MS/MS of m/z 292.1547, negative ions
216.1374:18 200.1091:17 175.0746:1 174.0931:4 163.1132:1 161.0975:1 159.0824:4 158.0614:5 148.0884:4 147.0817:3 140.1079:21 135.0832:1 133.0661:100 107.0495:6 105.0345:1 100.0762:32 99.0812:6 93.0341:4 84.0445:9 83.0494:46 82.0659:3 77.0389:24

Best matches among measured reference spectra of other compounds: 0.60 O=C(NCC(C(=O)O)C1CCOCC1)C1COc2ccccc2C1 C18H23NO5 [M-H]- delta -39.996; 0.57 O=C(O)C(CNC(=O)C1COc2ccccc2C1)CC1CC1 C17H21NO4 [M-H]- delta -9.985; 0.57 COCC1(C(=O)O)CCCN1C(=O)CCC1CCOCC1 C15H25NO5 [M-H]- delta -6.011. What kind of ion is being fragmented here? [M-H]-. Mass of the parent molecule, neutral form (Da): 293.1627. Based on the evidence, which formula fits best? C16H23NO4. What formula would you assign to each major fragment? 140.1079 C8H14NO-; 133.0661 C9H9O-; 100.0762 C5H10NO-; 83.0494 C5H7O-; 77.0389 C6H5-. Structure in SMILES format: COc1ccccc1C(C)(C)NC(=O)C(C(=O)O)C(C)C. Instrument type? Bruker timsTOF Pro 2. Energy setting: 40 eV. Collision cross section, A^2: 255.6.
